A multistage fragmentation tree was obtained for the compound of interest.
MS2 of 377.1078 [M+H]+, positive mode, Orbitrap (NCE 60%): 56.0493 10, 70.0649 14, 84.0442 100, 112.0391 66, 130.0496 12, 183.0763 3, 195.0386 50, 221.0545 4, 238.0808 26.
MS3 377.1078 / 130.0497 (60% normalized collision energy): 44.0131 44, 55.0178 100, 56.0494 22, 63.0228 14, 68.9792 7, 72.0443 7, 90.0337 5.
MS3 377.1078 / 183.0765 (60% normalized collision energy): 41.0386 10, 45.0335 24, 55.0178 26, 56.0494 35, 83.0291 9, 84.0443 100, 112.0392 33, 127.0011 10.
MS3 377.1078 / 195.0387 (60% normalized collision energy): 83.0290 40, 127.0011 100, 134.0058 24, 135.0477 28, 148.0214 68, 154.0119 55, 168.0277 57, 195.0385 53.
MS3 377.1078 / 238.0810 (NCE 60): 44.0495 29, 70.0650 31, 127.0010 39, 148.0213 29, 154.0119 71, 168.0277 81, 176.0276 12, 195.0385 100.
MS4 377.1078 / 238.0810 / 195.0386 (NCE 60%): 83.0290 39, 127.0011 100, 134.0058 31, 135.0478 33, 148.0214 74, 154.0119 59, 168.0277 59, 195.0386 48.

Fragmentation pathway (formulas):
C17H18FN4O3S+, minus C9H7FN2S gives C8H11N2O3+
C17H18FN4O3S+, minus C8H10N2O3 gives C9H8FN2S+
C17H18FN4O3S+, minus C6H5NO3 gives C11H13FN3S+, minus C2H5N gives C9H8FN2S+
FORMULA: C17H17FN4O3S
SMILES: O=C(CN1C(=O)CCC1=O)N1CCN(c2nc3c(F)cccc3s2)CC1
